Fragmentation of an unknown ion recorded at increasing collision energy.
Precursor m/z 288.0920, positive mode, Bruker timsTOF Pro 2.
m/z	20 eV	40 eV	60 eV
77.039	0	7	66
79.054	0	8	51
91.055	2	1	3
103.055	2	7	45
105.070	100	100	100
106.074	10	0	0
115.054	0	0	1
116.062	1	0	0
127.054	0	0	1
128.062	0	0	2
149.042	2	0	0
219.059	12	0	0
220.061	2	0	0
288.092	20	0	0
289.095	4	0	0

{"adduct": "[M+H]+", "fragments": "219.059 C11H11N2OS+, 105.070 C8H9+, 103.055 C8H7+, 79.054 C6H7+, 77.039 C6H5+", "formula": "C13H13N5OS", "smiles": "c1ccc(CCSc2nnc(Cn3cncn3)o2)cc1"}
